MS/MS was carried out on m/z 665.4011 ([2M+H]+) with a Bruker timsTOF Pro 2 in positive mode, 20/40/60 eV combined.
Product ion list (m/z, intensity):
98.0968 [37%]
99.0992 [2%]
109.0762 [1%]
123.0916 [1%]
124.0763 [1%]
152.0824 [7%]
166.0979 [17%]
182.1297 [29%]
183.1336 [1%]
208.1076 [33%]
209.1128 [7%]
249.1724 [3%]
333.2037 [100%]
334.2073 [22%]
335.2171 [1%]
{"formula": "C16H24N6O2", "fragments": "333.2037 C16H25N6O2+, 249.1724 C13H21N4O+, 208.1076 C10H14N3O2+, 182.1297 C9H16N3O+, 166.0979 C8H12N3O+, 152.0824 C7H10N3O+, 98.0968 C6H12N+", "smiles": "n1oc(C)nc1C1CCCCCN1C(=O)Nc1cnn(CCC)c1"}
